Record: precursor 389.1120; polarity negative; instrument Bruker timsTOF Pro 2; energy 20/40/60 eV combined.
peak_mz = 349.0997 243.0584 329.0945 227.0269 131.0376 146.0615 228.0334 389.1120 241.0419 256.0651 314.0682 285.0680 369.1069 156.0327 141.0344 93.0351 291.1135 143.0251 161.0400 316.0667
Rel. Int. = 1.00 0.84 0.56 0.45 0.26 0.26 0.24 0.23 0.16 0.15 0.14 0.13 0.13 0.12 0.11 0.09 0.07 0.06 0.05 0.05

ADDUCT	[M-H]-
NEUTRAL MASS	390.1191
PRECURSOR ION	C20H16F3N2O3-
FRAGMENTS	349.0997 C20H14FN2O3-, 329.0945 C20H13N2O3-, 256.0651 C14H9FN2O2-, 146.0615 C9H8NO-, 131.0376 C8H5NO-
FORMULA	C20H17F3N2O3
RDBE	12
GROUPS	amide, methoxy, nitrile, benzene ring, trifluoromethyl
SMILES	COc1cc(CNC(=O)C2Cc3ccccc3OC2C(F)(F)F)ccc1C#N
NAME	rac-(2R,3R)-N-[(4-cyano-3-methoxyphenyl)methyl]-2-(trifluoromethyl)-3,4-dihydro-2H-1-benzopyran-3-carboxamide
